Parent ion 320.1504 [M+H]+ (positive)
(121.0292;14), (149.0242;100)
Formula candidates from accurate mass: C17H21NO5 (+3.6 ppm), C7H23Cl2N9O (+9.0 ppm), C14H23ClFN3O2 (-9.9 ppm); 34 CHNOPSFCl formulas within 10 ppm
Which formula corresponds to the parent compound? C17H21NO5
Determine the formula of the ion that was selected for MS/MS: C17H22NO5+
Can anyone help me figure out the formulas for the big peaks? 149.0242 C8H5O3+; 121.0292 C7H5O2+
Determine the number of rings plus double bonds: 8
Which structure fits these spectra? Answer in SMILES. O1COc2cc(C(=O)NC3(C(=O)OC)CCC(C)CC3)ccc21
Instrument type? Bruker timsTOF Pro 2
CE: 40 eV
CCS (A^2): 173.9
